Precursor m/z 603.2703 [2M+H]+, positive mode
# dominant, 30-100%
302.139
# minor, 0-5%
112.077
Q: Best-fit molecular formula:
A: C17H19NO4
Q: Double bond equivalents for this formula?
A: 9
Q: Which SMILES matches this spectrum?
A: C1CN(C(C)=O)CC1OC(=O)c1cc2cc(C)c(C)cc2o1
Q: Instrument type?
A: Bruker timsTOF Pro 2
Q: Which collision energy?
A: 20 eV
Q: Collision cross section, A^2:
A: 244.4
